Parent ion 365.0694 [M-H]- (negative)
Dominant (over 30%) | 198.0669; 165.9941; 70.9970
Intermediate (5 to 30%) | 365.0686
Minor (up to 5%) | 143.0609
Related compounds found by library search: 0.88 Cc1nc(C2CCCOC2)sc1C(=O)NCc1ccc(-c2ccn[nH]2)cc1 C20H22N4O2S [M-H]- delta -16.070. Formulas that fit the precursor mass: C16H19ClF3O2P (+0.9 ppm), C16H13F3N4OS (+1.3 ppm), C18H12ClFN6 (-8.0 ppm); 149 CHNOPSFCl formulas within 10 ppm. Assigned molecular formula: C16H13F3N4OS. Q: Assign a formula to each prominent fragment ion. 198.0669 C11H8N3O-, 165.9941 C5H3F3NS-. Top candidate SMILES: Cc1nc(C(F)(F)F)sc1C(=O)NCc1ccc(-c2ccn[nH]2)cc1. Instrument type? Bruker timsTOF Pro 2. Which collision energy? 20/40/60 eV combined. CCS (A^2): 186.9.
